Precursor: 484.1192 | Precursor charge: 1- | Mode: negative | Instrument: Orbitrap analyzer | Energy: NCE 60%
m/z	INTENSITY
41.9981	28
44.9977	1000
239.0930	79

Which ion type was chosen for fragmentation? [M+HCOO]-. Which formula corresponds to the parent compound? C22H19ClFN5O2. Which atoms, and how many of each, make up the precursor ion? C23H20ClFN5O4-. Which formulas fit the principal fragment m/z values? 239.0930 C13H11N4O-. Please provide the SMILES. Cc1cccc(Cn2cnc3c(cnn3CCNC(=O)c3c(F)cccc3Cl)c2=O)c1.
